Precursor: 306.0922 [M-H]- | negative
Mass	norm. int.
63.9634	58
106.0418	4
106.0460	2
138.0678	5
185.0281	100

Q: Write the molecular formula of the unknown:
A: C14H17N3O3S
Q: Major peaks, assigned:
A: 185.0281 C8H9O3S-; 106.0418 C5H4N3-; 63.9634 O2S-
Q: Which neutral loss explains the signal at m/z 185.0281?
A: C6H7N3
Q: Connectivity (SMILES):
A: COc1ccccc1CS(=O)(=O)Cc1nc(C2CC2)n[nH]1
Q: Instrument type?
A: Bruker timsTOF Pro 2
Q: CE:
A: stepped 20/40/60 eV
Q: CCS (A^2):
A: 170.7
